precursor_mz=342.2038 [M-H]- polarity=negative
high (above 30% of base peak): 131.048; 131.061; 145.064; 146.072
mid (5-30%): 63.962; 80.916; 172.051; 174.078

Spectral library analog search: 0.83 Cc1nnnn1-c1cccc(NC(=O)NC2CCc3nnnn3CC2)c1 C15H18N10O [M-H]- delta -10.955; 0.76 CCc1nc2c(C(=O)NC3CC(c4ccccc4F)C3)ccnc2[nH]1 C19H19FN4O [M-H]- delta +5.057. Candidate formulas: C17H33N3S2 (-1.5 ppm), C13H30FN3O6 (-2.3 ppm), C17H25N7O (-2.9 ppm), C11H30ClN7O3 (+3.5 ppm), C10H30N7O4P (+4.0 ppm); 12 CHNOPSFCl formulas within 5 ppm. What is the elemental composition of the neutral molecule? C17H25N7O. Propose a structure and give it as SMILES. Cc1nnnn1-c1cccc(NC(=O)NCCN2CCC(C)CC2)c1. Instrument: Orbitrap ID-X. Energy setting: 60% (normalized).
